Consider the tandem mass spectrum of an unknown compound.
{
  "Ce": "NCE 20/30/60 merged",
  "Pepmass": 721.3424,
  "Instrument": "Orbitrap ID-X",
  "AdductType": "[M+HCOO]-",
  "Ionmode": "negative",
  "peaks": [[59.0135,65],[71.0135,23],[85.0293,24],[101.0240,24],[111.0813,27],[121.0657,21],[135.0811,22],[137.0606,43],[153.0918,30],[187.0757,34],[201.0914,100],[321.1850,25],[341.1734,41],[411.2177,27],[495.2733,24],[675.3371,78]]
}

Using [M+HCOO]-, the arithmetic 721.3424 - 44.9982 gives 676.3442 Da for M.
Formula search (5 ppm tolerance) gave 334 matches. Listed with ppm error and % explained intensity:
C29H48F4N10S2 +0.1 ppm, 100%
C33H44N10O6 -0.5 ppm, 100%
C36H52O12 -2.5 ppm, 100%
Result: C36H52O12 (-2.5 ppm, RDBE 11). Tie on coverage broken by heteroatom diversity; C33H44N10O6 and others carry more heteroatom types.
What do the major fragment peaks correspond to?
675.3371 C36H51O12-, loss of formic acid from the adduct (CH2O2)
411.2177 C25H31O5-, loss of C12H22O9
341.1734 C21H25O4-, loss of C16H28O10
201.0914 C13H13O2-, loss of C24H40O12
187.0757 C12H11O2-, loss of C25H42O12
153.0918 C9H13O2-, loss of C28H40O12
137.0606 C8H9O2-, loss of C29H44O12
111.0813 C7H11O-, loss of C30H42O13
59.0135 C2H3O2-, loss of C35H50O12; acetate or sugar cross-ring ion
Cleavage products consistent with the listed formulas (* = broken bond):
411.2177 *C(=O)C(C)(O)C1C(O)CC2(C)C3CC=C4C(C=C(*)C(=O)C4(C)C)C3(C)C(=O)CC12C
It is Cucurbitacine I glucoside, C36H52O12; SMILES string CC(C)(O)C=CC(=O)C(C)(O)C1C(O)CC2(C)C3CC=C4C(C=C(OC5OC(CO)C(O)C(O)C5O)C(=O)C4(C)C)C3(C)C(=O)CC12C.
